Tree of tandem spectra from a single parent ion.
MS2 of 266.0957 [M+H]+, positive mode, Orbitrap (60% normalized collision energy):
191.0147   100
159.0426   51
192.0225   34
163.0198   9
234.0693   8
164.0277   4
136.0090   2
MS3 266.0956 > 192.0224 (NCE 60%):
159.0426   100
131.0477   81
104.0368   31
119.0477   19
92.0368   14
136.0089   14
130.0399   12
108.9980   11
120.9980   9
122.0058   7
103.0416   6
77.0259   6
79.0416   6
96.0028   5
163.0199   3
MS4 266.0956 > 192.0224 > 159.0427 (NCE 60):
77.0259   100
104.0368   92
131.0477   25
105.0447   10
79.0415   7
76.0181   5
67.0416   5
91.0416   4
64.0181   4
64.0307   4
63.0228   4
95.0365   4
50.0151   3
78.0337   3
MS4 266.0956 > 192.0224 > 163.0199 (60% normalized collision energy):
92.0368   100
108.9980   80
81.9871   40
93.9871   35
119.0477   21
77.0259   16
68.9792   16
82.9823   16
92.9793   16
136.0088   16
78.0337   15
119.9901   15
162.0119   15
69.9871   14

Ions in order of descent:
C12H16N3O2S+ -(C4H10O)-> C8H6N3OS+ -(HS)-> C8H5N3O+
C12H16N3O2S+ -(C4H10O)-> C8H6N3OS+ -(CHO)-> C7H5N3S+
Determine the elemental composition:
C12H15N3O2S
So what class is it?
2-benzimidazolylcarbamic acid esters
Identified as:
albendazole
Structure, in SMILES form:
CCCSc1ccc2nc(NC(=O)OC)[nH]c2c1
